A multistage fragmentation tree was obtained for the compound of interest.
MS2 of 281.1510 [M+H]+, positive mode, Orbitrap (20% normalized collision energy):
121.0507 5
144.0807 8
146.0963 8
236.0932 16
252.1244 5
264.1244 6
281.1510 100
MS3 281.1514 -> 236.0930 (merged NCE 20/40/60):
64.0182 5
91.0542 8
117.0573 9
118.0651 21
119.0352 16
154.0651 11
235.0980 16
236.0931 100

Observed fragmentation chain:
C15H17N6+ -(C2H7N)-> C13H10N5+
- Which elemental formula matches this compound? C15H16N6
- Structure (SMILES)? NCCC1CN(c2ncnc3[nH]ncc23)c2ccccc21
